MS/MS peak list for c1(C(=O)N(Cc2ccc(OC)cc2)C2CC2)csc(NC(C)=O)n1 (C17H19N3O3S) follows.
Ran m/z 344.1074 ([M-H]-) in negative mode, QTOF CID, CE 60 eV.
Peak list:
247.055	6	C12H11N2O2S-
231.023	7
154.021	12
153.013	22	C6H5N2OS-
144.045	24
142.030	13	C9H4NO-
140.005	21	C5H4N2OS-
133.066	15	C9H9O-
131.038	10
125.990	73	C4H2N2OS-
124.982	9	C4HN2OS-
120.045	8
118.030	28
111.003	9	C4H3N2S-
99.001	31	C3H3N2S-
97.994	65
96.987	13	C3HN2S-
83.024	100
81.976	9	C3NS-
70.983	71
Collision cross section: 188.6
